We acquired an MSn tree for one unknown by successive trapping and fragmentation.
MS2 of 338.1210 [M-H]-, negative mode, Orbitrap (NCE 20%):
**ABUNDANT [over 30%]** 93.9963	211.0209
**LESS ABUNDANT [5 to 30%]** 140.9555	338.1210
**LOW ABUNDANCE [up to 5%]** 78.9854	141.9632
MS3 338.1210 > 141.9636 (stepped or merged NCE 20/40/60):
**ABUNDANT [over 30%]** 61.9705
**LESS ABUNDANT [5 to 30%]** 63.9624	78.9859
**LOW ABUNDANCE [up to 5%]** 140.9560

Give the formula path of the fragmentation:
C12H24N3O4S2- -(C11H20N2O)-> CH4NO3S2-
{"formula": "C12H25N3O4S2", "smiles": "N1(C(=O)NCC(C)(C)CC)CCS(=O)(=NS(C)(=O)=O)CC1"}
